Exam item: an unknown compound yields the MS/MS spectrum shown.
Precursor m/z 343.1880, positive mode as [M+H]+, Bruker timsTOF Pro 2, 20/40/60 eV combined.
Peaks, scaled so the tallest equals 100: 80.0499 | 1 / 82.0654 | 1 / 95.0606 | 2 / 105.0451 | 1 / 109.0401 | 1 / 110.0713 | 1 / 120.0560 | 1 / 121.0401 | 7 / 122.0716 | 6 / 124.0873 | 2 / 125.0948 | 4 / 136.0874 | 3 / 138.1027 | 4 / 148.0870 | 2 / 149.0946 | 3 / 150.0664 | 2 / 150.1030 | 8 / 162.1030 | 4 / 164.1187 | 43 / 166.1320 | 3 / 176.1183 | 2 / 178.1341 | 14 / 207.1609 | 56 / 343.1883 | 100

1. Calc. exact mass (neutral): 342.1804
2. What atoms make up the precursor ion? C17H23N6O2+
3. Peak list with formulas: 207.1609 C11H19N4+; 178.1341 C10H16N3+; 164.1187 C9H14N3+; 162.1030 C9H12N3+; 150.1030 C8H12N3+; 138.1027 C7H12N3+; 122.0716 C6H8N3+; 121.0401 C6H5N2O+
4. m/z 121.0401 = C6H5N2O+
5. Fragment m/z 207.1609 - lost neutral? C6H4N2O2
6. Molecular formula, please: C17H22N6O2
7. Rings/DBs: 10
8. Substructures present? secondary amine, furan
9. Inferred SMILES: CC(C)c1nnc2n1CC(CNCc1nc(-c3ccco3)no1)CC2
